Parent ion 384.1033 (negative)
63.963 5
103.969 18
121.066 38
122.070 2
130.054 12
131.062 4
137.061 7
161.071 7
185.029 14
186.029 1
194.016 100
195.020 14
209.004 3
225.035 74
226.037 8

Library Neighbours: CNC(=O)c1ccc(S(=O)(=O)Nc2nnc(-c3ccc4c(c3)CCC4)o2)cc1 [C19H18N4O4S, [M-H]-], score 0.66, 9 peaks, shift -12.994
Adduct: [M-H]-
Neutral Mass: 385.1096
Formula: C19H19N3O4S
Precursor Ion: C19H18N3O4S-
Smiles: COCc1cccc(S(=O)(=O)Nc2nnc(-c3ccc4c(c3)CCC4)o2)c1
Instrument: Bruker timsTOF Pro 2
Collision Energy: 60 eV
Ccs: 197.5
